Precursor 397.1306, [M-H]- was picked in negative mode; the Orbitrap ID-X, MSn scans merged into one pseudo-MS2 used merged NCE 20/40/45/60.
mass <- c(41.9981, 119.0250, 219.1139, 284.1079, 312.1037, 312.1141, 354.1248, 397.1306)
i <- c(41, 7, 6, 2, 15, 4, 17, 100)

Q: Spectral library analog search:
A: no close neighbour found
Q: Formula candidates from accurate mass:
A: C23H18N4O3 (0.0 ppm), C15H19F5N4O3 (+0.4 ppm), C13H27N4O6PS (-2.6 ppm); 76 CHNOPSFCl formulas within 5 ppm
Q: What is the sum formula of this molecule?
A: C23H18N4O3
Q: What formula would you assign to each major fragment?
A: 41.9981 CNO-
Q: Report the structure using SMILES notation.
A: O=C(c1cnc2[nH]c(=O)[nH]c(=O)c2c1)N1Cc2ccccc2C(c2ccccc2)C1
